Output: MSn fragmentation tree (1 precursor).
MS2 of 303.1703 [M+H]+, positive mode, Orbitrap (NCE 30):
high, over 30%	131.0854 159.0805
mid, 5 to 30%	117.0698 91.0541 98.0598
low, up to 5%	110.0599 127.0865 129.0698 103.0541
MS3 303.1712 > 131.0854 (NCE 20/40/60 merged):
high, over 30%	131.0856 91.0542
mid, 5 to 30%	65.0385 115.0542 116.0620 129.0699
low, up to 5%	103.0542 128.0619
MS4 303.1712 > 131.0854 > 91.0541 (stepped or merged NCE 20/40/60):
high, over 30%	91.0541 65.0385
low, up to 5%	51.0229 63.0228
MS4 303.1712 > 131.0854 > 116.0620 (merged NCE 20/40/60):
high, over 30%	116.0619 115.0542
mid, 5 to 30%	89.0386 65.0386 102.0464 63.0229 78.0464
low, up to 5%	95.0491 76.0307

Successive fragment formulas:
C17H23N2O3+ -(C7H12N2O3)-> C10H11+ -(C3H4)-> C7H7+
C17H23N2O3+ -(C7H12N2O3)-> C10H11+ -(CH3)-> C9H8+
Based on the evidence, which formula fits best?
C17H22N2O3
Annotated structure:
C1CC(O)(C(N)=O)CCN1C(=O)C1(Cc2ccccc2)CC1
